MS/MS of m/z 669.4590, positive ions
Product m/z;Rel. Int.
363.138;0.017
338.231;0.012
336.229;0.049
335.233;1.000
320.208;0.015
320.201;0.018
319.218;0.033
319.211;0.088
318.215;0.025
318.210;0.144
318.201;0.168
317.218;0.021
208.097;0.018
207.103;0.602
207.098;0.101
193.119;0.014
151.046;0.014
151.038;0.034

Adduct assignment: [2M+H]+. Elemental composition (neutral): C19H30N2O3. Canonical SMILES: COc1cc(C(=O)N2CCCC(C(C)N)C2)ccc1OCC(C)C. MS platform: Bruker timsTOF Pro 2. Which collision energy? 40 eV. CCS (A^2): 266.4.
